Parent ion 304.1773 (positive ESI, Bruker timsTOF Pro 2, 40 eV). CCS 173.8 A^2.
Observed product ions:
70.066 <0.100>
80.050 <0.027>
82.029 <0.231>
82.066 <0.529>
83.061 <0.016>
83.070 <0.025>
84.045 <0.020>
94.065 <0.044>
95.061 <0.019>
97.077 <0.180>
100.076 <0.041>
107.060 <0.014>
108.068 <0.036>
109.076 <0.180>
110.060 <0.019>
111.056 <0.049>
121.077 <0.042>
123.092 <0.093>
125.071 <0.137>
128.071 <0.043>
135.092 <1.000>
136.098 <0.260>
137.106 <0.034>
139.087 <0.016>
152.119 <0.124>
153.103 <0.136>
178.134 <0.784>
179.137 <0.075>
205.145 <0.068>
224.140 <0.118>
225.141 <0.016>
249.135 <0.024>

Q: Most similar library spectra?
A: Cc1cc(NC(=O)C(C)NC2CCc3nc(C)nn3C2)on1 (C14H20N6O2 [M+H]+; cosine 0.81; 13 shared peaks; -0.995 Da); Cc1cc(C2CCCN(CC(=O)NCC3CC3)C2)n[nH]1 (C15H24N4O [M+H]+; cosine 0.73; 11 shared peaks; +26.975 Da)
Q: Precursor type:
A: [M+H]+
Q: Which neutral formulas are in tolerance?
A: C7H23ClFN9O (+0.7 ppm), C10H24F3N5S (-1.4 ppm), C15H21N5O2 (+1.6 ppm), C15H29NOS2 (+3.2 ppm), C13H26N3O3P (-3.8 ppm); 14 CHNOPSFCl formulas within 10 ppm
Q: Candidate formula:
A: C15H21N5O2
Q: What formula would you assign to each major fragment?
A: 178.134 C10H16N3+; 152.119 C8H14N3+; 135.092 C8H11N2+; 125.071 C6H9N2O+; 109.076 C6H9N2+; 97.077 C5H9N2+; 82.066 C5H8N+; 82.029 C4H4NO+
Q: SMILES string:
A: Cc1cc(NC(=O)C(C)N2CC(n3nc(C)cc3C)C2)on1
Q: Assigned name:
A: 2-[3-(3,5-dimethyl-1H-pyrazol-1-yl)azetidin-1-yl]-N-(3-methyl-1,2-oxazol-5-yl)propanamide
